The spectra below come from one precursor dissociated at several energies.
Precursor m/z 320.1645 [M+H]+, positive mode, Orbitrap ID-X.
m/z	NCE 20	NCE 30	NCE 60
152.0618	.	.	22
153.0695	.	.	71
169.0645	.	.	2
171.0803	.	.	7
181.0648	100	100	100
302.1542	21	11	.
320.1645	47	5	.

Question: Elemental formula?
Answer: C21H21NO2
Question: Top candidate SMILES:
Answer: c1ccccc1-c1ccc(C(=O)N2CC3CC4CC3C2C4O)cc1
